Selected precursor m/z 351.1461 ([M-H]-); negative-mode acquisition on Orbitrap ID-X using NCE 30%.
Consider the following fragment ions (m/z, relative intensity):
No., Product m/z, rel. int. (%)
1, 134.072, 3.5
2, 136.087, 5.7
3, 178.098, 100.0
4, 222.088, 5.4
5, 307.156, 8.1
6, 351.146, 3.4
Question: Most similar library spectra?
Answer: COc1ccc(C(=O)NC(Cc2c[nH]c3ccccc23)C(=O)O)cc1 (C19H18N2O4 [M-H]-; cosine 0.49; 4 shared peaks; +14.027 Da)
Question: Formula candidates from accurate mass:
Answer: C19H20N4O3 (-0.5 ppm), C16H29FO3S2 (-2.4 ppm), C19H23ClF2N2 (+4.5 ppm), C8H23ClF2N8O3 (-4.5 ppm); 28 CHNOPSFCl formulas within 5 ppm
Question: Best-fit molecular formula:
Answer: C19H20N4O3
Question: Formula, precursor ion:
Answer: C19H19N4O3-
Question: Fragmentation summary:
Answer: 307.156 C18H19N4O-, 178.098 C9H12N3O-, 136.087 C7H10N3-
Question: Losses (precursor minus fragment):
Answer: CO2 (carbon dioxide) to 307.156
Question: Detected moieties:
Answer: carboxylic acid; amide; benzene ring; indole; pyrazole
Question: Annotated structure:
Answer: CC1Cn2nc(C(=O)O)cc2CN1C(=O)CCc1c[nH]c2ccccc12
